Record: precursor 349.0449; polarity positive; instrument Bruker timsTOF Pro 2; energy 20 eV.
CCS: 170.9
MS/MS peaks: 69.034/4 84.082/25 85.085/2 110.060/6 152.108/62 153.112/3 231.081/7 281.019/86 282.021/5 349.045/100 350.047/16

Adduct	[M+H]+
Neutral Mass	348.0369
Candidate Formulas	C16H10F2N2O3S (-1.1 ppm), C13H17ClN2O3S2 (+2.0 ppm), C17H11F2O4P (+3.8 ppm), C15H18Cl2O3S (+6.5 ppm); 142 CHNOPSFCl formulas within 10 ppm
Formula	C13H17ClN2O3S2
Fragments	281.019 C9H14ClN2O2S2+, 231.081 C9H15N2O3S+, 152.108 C9H14NO+, 110.060 C6H8NO+, 84.082 C5H10N+, 69.034 C4H5O+
Diagnostic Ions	84.082 = tetrahydropyridinium (piperidine type)
Groups	amide, sulfonamide, piperidine, thiophene, aryl chloride
Smiles	O=C(C1CC1)N1CCC(NS(=O)(=O)c2sccc2Cl)CC1
Name	3-chloro-N-(1-cyclopropanecarbonylpiperidin-4-yl)thiophene-2-sulfonamide
